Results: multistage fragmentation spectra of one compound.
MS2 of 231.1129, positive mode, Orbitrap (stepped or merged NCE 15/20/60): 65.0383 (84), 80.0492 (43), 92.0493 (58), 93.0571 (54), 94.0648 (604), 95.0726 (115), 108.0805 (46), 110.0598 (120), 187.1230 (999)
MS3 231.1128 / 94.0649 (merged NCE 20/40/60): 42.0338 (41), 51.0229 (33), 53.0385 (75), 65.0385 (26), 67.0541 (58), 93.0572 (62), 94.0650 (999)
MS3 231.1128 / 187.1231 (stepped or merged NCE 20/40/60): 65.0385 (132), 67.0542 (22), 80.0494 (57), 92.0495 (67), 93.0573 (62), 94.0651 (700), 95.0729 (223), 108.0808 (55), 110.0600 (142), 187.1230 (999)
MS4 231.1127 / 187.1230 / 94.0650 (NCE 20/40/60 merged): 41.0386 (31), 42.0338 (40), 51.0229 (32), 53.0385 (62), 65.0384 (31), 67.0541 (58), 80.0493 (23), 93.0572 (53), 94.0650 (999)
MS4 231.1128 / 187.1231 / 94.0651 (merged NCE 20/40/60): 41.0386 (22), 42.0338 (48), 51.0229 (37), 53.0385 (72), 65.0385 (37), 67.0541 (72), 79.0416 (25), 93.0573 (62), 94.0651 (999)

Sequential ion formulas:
C13H15N2O2+, minus C7H7NO2 gives C6H8N+
C13H15N2O2+, minus CO2 gives C12H15N2+, minus C6H7N gives C6H8N+
C13H15N2O2+, minus CO2 gives C12H15N2+, minus C6H7N gives C6H8N+
Adduct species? [M+H]+
From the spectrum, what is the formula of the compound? C13H14N2O2
Resolved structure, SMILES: n1ccccc1Cn1c(C)cc(C(=O)O)c1C
